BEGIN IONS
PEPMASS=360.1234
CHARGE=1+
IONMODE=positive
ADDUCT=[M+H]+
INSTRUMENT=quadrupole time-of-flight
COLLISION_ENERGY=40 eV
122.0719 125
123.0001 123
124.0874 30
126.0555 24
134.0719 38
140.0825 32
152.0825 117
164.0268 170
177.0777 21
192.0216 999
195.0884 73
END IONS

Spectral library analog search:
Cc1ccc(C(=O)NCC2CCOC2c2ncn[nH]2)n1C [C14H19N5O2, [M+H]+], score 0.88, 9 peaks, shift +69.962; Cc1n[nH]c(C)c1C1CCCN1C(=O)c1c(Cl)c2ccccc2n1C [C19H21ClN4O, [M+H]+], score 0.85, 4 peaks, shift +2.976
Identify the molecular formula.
C17H18ClN5O2
Can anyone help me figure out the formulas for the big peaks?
192.0216 C10H7ClNO+; 164.0268 C9H7ClN+; 122.0719 C6H8N3+
Common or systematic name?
3-chloro-1-methyl-N-{[(2S,3S)-2-(1H-1,2,4-triazol-5-yl)oxolan-3-yl]methyl}-1H-indole-2-carboxamide
Report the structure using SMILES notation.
Cn1c(C(=O)NCC2CCOC2c2ncn[nH]2)c(Cl)c2ccccc21
